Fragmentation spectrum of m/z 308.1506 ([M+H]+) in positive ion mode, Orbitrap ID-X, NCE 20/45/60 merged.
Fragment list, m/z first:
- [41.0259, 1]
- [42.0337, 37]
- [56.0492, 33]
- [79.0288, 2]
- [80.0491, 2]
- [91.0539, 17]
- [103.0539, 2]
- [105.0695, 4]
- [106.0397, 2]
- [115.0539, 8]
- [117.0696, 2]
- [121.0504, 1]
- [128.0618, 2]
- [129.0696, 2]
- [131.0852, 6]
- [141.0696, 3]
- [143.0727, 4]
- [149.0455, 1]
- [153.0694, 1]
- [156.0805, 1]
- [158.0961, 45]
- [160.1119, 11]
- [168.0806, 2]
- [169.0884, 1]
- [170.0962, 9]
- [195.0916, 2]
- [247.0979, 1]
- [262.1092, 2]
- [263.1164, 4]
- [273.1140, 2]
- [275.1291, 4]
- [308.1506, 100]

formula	C17H17N5O
smiles	C1CNCCC1(c1ccccc1)c1nc(-c2ccncn2)no1
